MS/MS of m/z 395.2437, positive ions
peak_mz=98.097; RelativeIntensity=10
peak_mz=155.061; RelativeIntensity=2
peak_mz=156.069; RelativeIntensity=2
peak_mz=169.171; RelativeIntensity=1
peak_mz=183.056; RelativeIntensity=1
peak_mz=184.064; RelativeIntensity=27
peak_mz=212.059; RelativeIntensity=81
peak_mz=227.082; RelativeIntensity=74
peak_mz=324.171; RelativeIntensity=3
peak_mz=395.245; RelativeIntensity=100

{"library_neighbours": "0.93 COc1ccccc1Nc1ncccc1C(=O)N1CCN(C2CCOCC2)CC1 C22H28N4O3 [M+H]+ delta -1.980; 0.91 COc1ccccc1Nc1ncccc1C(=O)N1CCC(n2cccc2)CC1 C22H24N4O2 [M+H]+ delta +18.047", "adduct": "[M+H]+", "neutral_mass": "394.2369", "candidate_formulas": "C18H31ClN8 (+1.0 ppm), C23H30N4O2 (-1.1 ppm), C21H29F3N4 (+5.1 ppm), C26H34OS (+8.6 ppm); 44 CHNOPSFCl formulas within 10 ppm", "formula": "C23H30N4O2", "rdbe": "11", "smiles": "COc1ccccc1Nc1ncccc1C(=O)N1CCCC(N2CCCC2)CC1", "name": "N-(2-methoxyphenyl)-3-[4-(pyrrolidin-1-yl)azepane-1-carbonyl]pyridin-2-amine", "instrument": "Bruker timsTOF Pro 2", "collision_energy": "stepped 20/40/60 eV", "ccs": "188.7"}
